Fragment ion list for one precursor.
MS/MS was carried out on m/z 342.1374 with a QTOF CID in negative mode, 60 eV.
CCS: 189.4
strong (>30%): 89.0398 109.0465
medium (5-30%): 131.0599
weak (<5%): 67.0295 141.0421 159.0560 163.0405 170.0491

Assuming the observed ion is [M-H]-, M is 342.1374 + 1.0073 = 343.1447 Da.
Accurate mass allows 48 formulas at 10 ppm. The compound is C17H18FN5O2 (+0.7 ppm, 11 rings plus double bonds).
Assigned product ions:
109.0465 C7H6F-, loss of C10H11N5O2
89.0398 C7H5-, loss of C10H12FN5O2
Compound: Oc1cn(-c2cc(C)ccc2F)nc1C(=O)NCCCn1ccnc1; Formula: C17H18FN5O2
